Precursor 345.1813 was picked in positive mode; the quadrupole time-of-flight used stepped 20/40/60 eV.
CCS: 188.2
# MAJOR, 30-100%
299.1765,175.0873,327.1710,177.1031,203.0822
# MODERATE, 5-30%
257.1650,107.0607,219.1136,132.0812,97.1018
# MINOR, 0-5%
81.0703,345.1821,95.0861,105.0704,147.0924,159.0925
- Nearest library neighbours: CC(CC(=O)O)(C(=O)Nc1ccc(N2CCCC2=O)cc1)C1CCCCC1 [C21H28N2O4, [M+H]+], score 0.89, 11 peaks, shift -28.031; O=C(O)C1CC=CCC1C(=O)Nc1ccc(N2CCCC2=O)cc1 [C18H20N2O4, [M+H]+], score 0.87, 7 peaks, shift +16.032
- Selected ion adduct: [M+H]+
- Which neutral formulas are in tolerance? C19H24N2O4 (+1.2 ppm), C9H22F2N8O4 (+2.4 ppm), C12H29FN4O2S2 (+7.1 ppm); 51 CHNOPSFCl formulas within 10 ppm
- Composition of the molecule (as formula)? C19H24N2O4
- What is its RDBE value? 9
- Identify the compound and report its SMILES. C1CCCC(CC(=O)Nc2ccc(N3CCCC3=O)cc2)(C(=O)O)C1
- Common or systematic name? 1-({[4-(2-oxopyrrolidin-1-yl)phenyl]carbamoyl}methyl)cyclohexane-1-carboxylic acid
